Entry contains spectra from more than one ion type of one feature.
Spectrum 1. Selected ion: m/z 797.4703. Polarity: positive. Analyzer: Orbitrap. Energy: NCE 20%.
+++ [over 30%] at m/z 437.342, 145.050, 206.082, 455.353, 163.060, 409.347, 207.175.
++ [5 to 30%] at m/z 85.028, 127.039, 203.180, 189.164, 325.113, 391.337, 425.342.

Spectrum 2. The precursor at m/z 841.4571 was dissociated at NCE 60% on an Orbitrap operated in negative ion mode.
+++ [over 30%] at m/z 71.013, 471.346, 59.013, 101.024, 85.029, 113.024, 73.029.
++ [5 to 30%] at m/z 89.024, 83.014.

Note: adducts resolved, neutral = 796.4630 from 797.4703 as [M+H]+, 796.4589 from 841.4571 as [M+HCOO]-.
formula: C42H68O14
fragments: from the [M+HCOO]- precursor, 471.346 C30H47O4-; 101.024 C4H5O3-; 85.029 C4H5O2-; 71.013 C3H3O2-; 59.013 C2H3O2-
class: Prenol lipids / Terpene glycosides
np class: Terpenoids / Triterpenoids / Oleanane triterpenoids
smiles: C1CC(C)(C)CC2C3=CCC4C5(C)CCC(OC6OC(CO)C(O)C(O)C6OC6OC(CO)C(O)C(O)C6O)C(C)(CO)C5CCC4(C)C3(C)CCC12C(=O)O
name: (3beta,5xi,9xi)-3-{[2-O-(beta-D-Glucopyranosyl)-beta-D-glucopyranosyl]oxy}-23-hydroxyolean-12-en-28-oic acid
reported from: Hedera taurica, Hedera helix, Hedera colchica
